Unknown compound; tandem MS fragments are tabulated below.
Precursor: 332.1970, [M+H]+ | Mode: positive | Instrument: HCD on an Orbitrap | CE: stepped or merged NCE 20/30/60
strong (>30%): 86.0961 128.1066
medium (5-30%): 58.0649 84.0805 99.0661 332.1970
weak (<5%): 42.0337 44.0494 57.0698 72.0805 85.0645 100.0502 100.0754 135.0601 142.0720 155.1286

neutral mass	331.1896
fragments	128.1066 C7H14NO+; 100.0754 C5H10NO+; 86.0961 C5H12N+; 84.0805 C5H10N+; 58.0649 C3H8N+
formula	C18H25N3O3
rdbe	8
smiles	C(C(=O)Nc1ccccc1N1CCCC1=O)N1CCCOC(C)C1
